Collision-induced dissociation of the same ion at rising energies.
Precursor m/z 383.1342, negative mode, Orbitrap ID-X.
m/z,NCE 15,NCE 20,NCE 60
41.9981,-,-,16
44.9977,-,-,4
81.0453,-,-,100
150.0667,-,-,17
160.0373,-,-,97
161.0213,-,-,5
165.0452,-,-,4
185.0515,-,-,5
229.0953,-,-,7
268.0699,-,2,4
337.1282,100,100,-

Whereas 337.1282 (C16H16F3N4O-) is the most intense fragment under gentle conditions, 81.0453 (C4H5N2-) prevails under harsh ones.
Q: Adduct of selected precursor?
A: [M+HCOO]-
Q: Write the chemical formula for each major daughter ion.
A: 337.1282 C16H16F3N4O-, 160.0373 C7H5F3N-, 150.0667 C7H8N3O-, 81.0453 C4H5N2-, 41.9981 CNO-
Q: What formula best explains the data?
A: C16H17F3N4O
Q: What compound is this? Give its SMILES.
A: Cc1ncc(C(=O)N2CCN(c3cccc(C(F)(F)F)c3)CC2)[nH]1
